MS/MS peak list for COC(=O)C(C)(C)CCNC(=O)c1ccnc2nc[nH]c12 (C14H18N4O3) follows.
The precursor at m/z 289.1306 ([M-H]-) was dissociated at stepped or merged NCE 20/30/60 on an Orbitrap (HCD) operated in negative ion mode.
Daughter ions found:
[41.9980: 4% CNO-; 91.0295: 4%; 112.0763: 8% C6H10NO-; 117.0326: 4% C6H3N3-; 118.0405: 65% C6H4N3-; 143.0357: 15% C7H3N4-; 257.1042: 100% C13H13N4O2-; 289.1303: 47% C14H17N4O3-]
